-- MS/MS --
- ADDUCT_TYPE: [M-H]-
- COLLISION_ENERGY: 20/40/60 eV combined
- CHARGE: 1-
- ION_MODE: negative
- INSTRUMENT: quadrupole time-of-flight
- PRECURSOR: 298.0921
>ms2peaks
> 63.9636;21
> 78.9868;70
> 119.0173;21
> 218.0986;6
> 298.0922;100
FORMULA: C14H18FNO3S
SMILES: Cc1cc(C(=O)NCC2(S(C)(=O)=O)CC2)cc(C)c1F
